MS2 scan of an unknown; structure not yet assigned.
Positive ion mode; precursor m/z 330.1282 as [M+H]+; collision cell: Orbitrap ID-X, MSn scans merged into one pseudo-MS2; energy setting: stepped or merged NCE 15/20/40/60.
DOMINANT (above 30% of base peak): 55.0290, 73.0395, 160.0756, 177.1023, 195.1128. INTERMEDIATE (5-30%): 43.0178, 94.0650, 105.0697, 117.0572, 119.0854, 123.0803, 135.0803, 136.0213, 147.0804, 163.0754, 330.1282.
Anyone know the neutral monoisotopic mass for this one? 329.1198
Precursor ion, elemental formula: C17H20N3O2S+
Determine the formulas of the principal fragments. 195.1128 C10H15N2O2+; 177.1023 C10H13N2O+; 160.0756 C10H10NO+; 147.0804 C10H11O+; 119.0854 C9H11+; 73.0395 C2H5N2O+; 55.0290 C2H3N2+; 43.0178 C2H3O+
Assignment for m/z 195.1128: C10H15N2O2+
What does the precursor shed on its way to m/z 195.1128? C7H5NS
Elemental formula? C17H19N3O2S
Compute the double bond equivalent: 10
Which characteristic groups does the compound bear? amide, aniline nitrogen, benzene ring
Identify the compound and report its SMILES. Cc1ccc(C)c(OCC(=O)NNC(=S)Nc2ccccc2)c1
